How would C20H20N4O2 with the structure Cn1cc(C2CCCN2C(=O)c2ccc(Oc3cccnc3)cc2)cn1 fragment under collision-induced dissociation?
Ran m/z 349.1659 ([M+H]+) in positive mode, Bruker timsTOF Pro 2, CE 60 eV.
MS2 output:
# +++ (30-100%)
115.055 141.058 142.066 198.056
# ++ (5-30%)
78.034 95.060 121.029 170.061 171.067
Ion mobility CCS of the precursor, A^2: 177.4
